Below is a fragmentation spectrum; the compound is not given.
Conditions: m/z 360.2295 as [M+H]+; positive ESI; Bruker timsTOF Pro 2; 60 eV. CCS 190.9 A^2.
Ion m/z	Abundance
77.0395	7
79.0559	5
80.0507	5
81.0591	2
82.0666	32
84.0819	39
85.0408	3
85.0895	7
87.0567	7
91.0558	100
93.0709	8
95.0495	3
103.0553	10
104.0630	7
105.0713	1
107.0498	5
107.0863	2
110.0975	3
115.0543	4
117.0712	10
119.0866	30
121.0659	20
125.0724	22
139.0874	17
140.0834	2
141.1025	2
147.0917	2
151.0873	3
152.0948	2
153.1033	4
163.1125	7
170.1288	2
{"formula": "C20H29N3O3", "name": "1-(1-{2-[3-(propan-2-yl)phenoxy]propanoyl}piperidin-4-yl)imidazolidin-2-one", "smiles": "C1CN(C(=O)C(C)Oc2cccc(C(C)C)c2)CCC1N1CCNC1=O"}
